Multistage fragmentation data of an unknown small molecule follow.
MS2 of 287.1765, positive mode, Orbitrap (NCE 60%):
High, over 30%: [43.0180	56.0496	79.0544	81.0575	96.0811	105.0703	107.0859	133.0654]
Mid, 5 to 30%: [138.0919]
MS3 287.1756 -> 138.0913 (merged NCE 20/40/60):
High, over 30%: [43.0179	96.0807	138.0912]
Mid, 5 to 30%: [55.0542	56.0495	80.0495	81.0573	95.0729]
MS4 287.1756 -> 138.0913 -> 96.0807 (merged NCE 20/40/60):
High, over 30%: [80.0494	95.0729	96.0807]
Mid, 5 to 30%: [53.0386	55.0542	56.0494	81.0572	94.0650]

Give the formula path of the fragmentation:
C17H23N2O2+ -(C9H11NO)-> C8H12NO+ -(C2H2O)-> C6H10N+
- Precursor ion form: [M+H]+
- Which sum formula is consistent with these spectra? C17H22N2O2
- Putative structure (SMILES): CCC(NC(=O)c1ccc(C)cc1C)c1c(C)noc1C
